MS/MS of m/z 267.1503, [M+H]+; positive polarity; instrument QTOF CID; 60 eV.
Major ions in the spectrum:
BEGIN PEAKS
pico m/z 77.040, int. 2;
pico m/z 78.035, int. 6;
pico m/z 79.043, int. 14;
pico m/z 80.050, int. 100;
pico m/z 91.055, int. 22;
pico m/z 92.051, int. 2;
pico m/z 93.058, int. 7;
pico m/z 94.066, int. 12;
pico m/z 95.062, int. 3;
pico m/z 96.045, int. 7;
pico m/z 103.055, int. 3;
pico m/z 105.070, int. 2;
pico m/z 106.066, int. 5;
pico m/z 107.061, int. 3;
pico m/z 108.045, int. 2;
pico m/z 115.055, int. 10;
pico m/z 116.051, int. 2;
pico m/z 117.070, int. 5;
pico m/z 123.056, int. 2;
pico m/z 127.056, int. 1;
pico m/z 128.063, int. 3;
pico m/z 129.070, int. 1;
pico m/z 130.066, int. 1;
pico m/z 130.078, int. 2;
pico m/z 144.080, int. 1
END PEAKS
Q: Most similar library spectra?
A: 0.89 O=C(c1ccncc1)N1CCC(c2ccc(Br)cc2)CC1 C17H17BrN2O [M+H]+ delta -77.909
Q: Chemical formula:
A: C17H18N2O
Q: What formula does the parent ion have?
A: C17H19N2O+
Q: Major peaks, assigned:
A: 115.055 C9H7+; 96.045 C5H6NO+; 94.066 C6H8N+; 93.058 C6H7N+; 91.055 C7H7+; 80.050 C5H6N+; 79.043 C5H5N+; 78.035 C5H4N+
Q: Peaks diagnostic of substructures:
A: 91.055 = benzyl/tropylium
Q: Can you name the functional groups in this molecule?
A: amide; benzene ring; pyridine; piperidine
Q: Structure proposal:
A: c1ccc(C2CCN(C(=O)c3ccncc3)CC2)cc1
